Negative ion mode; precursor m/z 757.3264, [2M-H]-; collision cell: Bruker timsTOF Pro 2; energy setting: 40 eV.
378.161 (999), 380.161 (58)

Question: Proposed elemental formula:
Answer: C17H25N5O3S
